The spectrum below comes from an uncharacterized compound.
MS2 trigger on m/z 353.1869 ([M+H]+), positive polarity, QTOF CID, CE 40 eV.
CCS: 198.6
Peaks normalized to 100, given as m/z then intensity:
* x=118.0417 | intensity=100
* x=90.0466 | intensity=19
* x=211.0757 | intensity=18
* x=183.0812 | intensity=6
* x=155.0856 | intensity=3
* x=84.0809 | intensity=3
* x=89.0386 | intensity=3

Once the [M+H]+ adduct is accounted for, M = 353.1869 - 1.0073 = 352.1796 Da.
Entry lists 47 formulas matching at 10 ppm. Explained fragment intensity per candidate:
C14H24N8OS +0.7 ppm, 100%
C21H24N2O3 +2.6 ppm, 100%
C11H22F2N8O3 +3.8 ppm, 98%
C16H25ClN6O +5.1 ppm, 96%
C16H22F2N6O -7.6 ppm, 100%
Tied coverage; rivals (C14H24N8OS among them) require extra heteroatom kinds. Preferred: C21H24N2O3, +2.6 ppm, RDBE 11.
Explained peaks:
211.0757 C14H11O2+, loss of C7H14N2O
183.0812 C13H11O+, loss of C8H14N2O2
155.0856 C12H11+, loss of C9H14N2O3
118.0417 C8H6O+, loss of C13H19N2O2
90.0466 C7H6+, loss of C14H19N2O3
Matched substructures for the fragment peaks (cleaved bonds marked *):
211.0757 *C(=O)c1ccc(COc2ccccc2)cc1
183.0812 *c1ccc(COc2ccccc2)cc1
118.0417 *Cc1ccc(C(*)=O)cc1
90.0466 *Cc1ccc(*)cc1
The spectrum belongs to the C21H24N2O3 compound CC(=O)N1CCC(NC(=O)c2ccc(COc3ccccc3)cc2)CC1.
